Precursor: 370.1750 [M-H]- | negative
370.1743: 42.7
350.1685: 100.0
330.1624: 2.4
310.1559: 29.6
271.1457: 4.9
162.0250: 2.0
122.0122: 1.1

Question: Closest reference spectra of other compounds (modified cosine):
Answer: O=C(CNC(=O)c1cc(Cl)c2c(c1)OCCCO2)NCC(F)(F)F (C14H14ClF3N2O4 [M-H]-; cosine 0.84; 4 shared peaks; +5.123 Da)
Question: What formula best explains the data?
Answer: C18H24F3N3O2
Question: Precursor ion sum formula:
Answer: C18H23F3N3O2-
Question: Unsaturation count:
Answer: 7
Question: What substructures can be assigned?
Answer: amide, tertiary amine, benzene ring, piperidine, trifluoromethyl
Question: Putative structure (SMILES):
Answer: CC1(C(=O)NCC(=O)NCC(F)(F)F)CCN(Cc2ccccc2)CC1
Question: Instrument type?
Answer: Bruker timsTOF Pro 2
Question: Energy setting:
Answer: 20 eV
Question: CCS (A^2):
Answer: 196.1
